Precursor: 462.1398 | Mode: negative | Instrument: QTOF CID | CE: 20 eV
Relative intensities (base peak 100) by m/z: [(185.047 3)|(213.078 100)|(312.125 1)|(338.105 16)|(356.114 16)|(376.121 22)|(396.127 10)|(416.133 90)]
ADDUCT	[M+HCOO]-
FORMULA	C20H18F3N5O2
SMILES	CCn1c(=O)c2ccccc2n2c(CNc3ccccc3OCC(F)(F)F)nnc12
NAME	4-ethyl-1-({[2-(2,2,2-trifluoroethoxy)phenyl]amino}methyl)-4H,5H-[1,2,4]triazolo[4,3-a]quinazolin-5-one
